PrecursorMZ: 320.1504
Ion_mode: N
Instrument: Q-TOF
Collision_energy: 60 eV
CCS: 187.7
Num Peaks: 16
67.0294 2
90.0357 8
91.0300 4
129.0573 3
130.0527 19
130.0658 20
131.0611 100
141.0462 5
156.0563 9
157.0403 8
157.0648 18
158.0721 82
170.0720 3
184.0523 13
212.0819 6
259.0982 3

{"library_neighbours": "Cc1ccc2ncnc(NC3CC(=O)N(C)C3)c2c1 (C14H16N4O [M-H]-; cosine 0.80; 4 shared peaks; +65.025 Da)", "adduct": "[M-H]-", "neutral_mass": "321.1590", "formula": "C18H19N5O", "smiles": "Cn1ncc2c1CC(C(=O)Nc1cccc(-c3cn[nH]c3)c1)CC2"}
